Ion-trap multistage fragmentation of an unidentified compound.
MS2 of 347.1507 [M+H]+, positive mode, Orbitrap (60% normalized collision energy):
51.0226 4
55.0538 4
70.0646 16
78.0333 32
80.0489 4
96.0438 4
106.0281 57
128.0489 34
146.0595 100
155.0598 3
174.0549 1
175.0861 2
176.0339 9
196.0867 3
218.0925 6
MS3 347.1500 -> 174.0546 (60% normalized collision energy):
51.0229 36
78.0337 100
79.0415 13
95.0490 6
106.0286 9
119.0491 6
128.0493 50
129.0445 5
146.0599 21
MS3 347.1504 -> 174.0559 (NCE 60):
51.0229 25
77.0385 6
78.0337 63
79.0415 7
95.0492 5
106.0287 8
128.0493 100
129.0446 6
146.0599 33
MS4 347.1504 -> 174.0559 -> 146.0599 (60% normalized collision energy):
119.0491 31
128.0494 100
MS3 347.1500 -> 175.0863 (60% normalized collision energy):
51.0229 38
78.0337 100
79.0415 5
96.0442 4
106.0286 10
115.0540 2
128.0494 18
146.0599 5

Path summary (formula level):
C20H19N4O2+ -(C10H8N2O)-> C10H11N2O+
Question: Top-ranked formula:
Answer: C20H18N4O2
Question: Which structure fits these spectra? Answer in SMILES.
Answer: O=C(NC1CCN(C(=O)c2ccncc2)C1)c1ccc2ccccc2n1
